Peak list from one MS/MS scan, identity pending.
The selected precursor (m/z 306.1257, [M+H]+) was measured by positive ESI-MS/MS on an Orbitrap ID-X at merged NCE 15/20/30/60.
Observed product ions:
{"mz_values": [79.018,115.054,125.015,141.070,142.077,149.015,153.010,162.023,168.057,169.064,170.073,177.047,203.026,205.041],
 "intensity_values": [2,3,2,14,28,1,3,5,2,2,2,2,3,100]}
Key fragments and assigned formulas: 205.041 C12H10ClO+, 162.023 C10H7Cl+, 142.077 C11H10+, 141.070 C11H9+. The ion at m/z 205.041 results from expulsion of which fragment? C5H11NO. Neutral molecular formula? C17H20ClNO2. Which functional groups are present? secondary amine, benzene ring, furan, aryl chloride. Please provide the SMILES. Cc1c(Cl)cccc1-c1ccc(CNCC2CCCO2)o1. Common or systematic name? 1-[5-(3-chloro-2-methylphenyl)furan-2-yl]-N-(tetrahydrofuran-2-ylmethyl)methanamine.
